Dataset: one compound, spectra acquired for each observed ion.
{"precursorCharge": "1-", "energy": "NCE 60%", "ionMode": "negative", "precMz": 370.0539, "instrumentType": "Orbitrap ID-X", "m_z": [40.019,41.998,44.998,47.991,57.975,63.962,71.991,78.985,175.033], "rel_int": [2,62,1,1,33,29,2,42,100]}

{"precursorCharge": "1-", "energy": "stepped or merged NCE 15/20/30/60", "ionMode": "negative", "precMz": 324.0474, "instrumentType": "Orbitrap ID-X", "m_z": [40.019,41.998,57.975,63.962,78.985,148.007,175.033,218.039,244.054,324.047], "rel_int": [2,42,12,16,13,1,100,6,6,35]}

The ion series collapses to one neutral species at 325.0557 from 370.0539 as [M+HCOO]-, 325.0547 from 324.0474 as [M-H]-.
FORMULA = C13H15N3O3S2
FRAGMENTS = from the [M-H]- precursor, 175.033 C9H7N2S-, 78.985 CH3O2S-, 63.962 O2S-, 57.975 CNS-, 41.998 CNO-
SMILES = CS(=O)(=O)CCNC(=O)Nc1cc(-c2ccccc2)ns1
